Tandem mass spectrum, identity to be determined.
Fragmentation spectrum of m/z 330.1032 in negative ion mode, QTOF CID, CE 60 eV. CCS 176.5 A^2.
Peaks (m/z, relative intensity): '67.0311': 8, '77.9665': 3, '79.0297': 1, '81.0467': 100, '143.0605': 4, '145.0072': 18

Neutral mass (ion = [M-H]-): 330.1032 + 1.0073 = 331.1105 Da.
Accurate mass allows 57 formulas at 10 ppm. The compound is C15H17N5O2S (+0.5 ppm, 10 rings plus double bonds).
What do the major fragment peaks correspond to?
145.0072 C4H5N2O2S-, loss of C11H11N3
81.0467 C4H5N2-, loss of C11H11N3O2S
77.9665 NO2S-, loss of C15H16N4
67.0311 C3H3N2-, loss of C12H13N3O2S
Result: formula C15H17N5O2S, SMILES CC(NS(=O)(=O)c1cnn(C)c1)c1cccc(-n2cccn2)c1
Some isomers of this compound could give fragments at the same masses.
